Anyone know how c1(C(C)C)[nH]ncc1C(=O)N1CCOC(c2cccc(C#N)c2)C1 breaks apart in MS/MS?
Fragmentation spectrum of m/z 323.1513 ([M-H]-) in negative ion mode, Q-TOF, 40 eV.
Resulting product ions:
93.0465   5.2 = C5H5N2- | 94.0542   5.7 = C5H6N2- | 102.0353   25.5 = C7H4N- | 109.0777   100.0 = C6H9N2- | 116.0498   7.7 = C8H6N- | 131.0363   6.7 | 132.0448   8.8 = C8H6NO- | 136.0637   7.2 = C7H8N2O- | 141.0452   5.9 = C9H5N2- | 144.0449   14.0 = C9H6NO- | 148.0879   11.6 = C8H10N3- | 155.0610   6.7 = C10H7N2- | 157.0773   85.3 = C10H9N2- | 187.0874   22.5 = C11H11N2O- | 192.1146   10.1 = C10H14N3O- | 323.1529   90.8 = C18H19N4O2-
CCS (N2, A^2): 184.2
